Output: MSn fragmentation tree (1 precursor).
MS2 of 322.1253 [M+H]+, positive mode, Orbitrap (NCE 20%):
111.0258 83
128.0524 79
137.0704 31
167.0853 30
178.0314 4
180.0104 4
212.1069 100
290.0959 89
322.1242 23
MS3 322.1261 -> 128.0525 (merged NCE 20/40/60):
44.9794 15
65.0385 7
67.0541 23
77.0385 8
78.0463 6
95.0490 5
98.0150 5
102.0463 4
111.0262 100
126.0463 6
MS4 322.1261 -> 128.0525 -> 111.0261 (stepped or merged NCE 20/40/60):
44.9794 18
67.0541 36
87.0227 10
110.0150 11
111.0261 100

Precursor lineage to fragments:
C20H20NOS+ -(C14H10O)-> C6H10NS+ -(H3N)-> C6H7S+
- Which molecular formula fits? C20H19NOS
- Which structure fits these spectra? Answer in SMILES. O=C(Cc1ccc(-c2ccccc2)cc1)NCCc1cccs1
